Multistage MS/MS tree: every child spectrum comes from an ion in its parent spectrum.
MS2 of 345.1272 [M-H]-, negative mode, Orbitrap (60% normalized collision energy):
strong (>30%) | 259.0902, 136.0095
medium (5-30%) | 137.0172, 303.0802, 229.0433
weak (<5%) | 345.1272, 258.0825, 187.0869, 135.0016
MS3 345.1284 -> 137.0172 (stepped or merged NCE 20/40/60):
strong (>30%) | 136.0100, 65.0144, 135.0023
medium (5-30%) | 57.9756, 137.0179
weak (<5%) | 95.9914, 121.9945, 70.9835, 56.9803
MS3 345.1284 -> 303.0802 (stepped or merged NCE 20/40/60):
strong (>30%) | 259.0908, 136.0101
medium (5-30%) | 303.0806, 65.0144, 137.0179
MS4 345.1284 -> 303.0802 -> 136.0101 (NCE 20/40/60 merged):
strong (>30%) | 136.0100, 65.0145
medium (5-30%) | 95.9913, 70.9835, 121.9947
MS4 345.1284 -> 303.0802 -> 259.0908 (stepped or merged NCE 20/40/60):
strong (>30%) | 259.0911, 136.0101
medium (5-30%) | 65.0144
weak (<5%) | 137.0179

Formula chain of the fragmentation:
C18H21N2O3S- -(C12H16O3)-> C6H5N2S-
C18H21N2O3S- -(C3H6)-> C15H15N2O3S- -(C9H11O3)-> C6H4N2S-
C18H21N2O3S- -(C3H6)-> C15H15N2O3S- -(CO2)-> C14H15N2OS-
FORMULA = C18H22N2O3S
NAME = isopropyl 5-[(bicyclo[2.2.1]hept-2-ylcarbonyl)amino]-4-cyano-3-methyl-2-thiophenecarboxylate
SMILES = Cc1c(C(=O)OC(C)C)sc(NC(=O)C2CC3CCC2C3)c1C#N
